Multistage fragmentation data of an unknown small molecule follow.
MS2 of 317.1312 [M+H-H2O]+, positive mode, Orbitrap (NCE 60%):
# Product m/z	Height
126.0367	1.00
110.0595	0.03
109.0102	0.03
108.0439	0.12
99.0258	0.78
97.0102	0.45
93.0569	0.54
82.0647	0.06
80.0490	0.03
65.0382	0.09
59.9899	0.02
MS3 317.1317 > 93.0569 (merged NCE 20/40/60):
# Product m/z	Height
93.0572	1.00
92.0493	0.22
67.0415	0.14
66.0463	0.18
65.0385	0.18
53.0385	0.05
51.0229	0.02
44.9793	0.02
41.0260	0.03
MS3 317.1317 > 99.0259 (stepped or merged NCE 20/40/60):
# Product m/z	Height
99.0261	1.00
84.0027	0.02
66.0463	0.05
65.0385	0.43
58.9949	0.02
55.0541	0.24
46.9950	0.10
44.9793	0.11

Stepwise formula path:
C17H21N2O2S+ -(C11H14NO2S)-> C6H7N+
C17H21N2O2S+ -(C12H14N2O2)-> C5H7S+
Chemical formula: C17H22N2O3S
Which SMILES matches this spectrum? CCCCOc1ccc(NC(=O)NCC(O)c2cccs2)cc1
